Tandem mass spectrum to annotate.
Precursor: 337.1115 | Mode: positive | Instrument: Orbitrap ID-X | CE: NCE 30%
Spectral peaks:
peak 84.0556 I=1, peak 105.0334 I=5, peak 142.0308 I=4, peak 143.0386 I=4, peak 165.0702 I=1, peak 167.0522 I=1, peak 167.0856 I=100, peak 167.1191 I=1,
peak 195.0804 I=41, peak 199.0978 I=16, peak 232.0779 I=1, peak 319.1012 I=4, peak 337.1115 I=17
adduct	[M+H]+
formula	C18H16N4OS
smiles	Nc1cc(N)nc(SC(C(=O)c2ccccc2)c2ccccc2)n1
